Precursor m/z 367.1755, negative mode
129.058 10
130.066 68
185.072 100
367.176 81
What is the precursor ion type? [M-H]-
What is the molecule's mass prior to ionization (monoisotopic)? 368.1824
Elemental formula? C18H23F3N4O
What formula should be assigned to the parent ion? C18H22F3N4O-
RDB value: 8
Give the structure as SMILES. CC1CN(C(=O)NCCc2cc3ccccc3[nH]2)CCN1CC(F)(F)F
What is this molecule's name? N-[2-(1H-indol-2-yl)ethyl]-3-methyl-4-(2,2,2-trifluoroethyl)piperazine-1-carboxamide
Instrument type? Bruker timsTOF Pro 2
Energy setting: 20/40/60 eV combined
Collision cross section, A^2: 182.6
